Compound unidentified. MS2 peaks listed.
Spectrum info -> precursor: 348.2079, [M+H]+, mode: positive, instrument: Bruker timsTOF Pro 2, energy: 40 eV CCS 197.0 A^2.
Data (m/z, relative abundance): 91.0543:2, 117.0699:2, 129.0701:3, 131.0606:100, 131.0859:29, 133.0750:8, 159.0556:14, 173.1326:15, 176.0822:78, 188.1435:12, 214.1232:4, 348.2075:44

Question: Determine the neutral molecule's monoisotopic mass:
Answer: 347.1998
Question: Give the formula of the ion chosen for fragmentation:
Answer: C22H26N3O+
Question: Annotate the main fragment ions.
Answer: 176.0822 C9H10N3O+, 131.0859 C10H11+, 131.0606 C8H7N2+
Question: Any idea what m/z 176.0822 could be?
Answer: C9H10N3O+
Question: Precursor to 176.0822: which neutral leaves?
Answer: C13H16
Question: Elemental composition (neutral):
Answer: C22H25N3O
Question: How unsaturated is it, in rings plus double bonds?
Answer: 12
Question: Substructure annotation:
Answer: amide; benzene ring; pyridine
Question: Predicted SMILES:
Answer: CC(C)c1ccc2c(c1)C(NC(=O)Cc1c[nH]c3ncccc13)CCC2
